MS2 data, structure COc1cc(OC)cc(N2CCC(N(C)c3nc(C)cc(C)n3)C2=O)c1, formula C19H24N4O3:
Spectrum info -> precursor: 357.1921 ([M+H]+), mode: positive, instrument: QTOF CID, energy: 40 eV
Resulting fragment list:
MAJOR | 164.119 [C9H14N3+], 166.087 [C9H12NO2+]
MODERATE | 138.068, 138.103 [C7H12N3+], 176.119 [C10H14N3+], 192.102 [C11H14NO2+]
MINOR | 123.092, 151.063, 177.078, 204.113 [C11H14N3O+]
